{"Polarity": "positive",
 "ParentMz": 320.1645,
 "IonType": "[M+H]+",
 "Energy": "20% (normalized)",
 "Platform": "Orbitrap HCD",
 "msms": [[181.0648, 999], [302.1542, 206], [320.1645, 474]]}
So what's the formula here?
C21H21NO2
Losses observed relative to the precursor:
H2O (water) to 302.1542
Top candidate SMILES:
c1ccccc1-c1ccc(C(=O)N2CC3CC4CC3C2C4O)cc1
